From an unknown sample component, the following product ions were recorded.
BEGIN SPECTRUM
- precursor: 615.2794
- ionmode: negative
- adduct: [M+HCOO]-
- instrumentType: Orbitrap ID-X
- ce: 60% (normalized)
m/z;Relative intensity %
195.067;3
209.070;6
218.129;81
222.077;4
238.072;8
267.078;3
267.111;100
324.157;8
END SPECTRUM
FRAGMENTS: 267.111 C12H11N8-
FORMULA: C29H34N10O3
RDBE: 18
CLASS: N-phenylureas
SMILES: c1cc(NC(=O)Nc2ccc(-c3nc(N4CCOCC4)c4nnn(CC)c4n3)cc2)ccc1C(=O)N1CCN(C)CC1
